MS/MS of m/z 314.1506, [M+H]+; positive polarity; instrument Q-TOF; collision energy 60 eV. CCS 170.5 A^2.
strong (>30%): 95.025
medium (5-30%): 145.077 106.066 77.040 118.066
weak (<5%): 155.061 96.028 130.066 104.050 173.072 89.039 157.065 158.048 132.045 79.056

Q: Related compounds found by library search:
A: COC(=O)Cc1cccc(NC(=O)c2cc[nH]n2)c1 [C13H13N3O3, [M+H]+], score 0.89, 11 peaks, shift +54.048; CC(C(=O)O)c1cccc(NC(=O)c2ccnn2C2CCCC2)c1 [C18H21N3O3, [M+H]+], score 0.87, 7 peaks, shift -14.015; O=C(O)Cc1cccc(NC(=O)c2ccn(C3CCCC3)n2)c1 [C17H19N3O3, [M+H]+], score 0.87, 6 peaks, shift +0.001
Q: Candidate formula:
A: C17H19N3O3
Q: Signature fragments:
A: 77.040 = phenyl
Q: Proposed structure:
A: O=C(O)Cc1cccc(NC(=O)c2ccnn2CC2CCC2)c1
